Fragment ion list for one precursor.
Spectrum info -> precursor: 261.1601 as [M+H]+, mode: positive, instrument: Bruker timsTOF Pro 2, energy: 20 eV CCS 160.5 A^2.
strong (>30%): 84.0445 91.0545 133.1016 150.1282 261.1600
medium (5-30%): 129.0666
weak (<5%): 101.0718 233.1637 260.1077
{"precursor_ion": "C15H21N2O2+", "fragments": "233.1637 C14H21N2O+, 150.1282 C10H16N+, 133.1016 C10H13+, 129.0666 C5H9N2O2+, 91.0545 C7H7+, 84.0445 C4H6NO+", "neutral_losses": "CO (carbon monoxide) to 233.1637", "diagnostic_ions": "91.0545 = benzyl/tropylium", "formula": "C15H20N2O2", "smiles": "CCC(CNC(=O)C1CCC(=O)N1)c1ccccc1"}
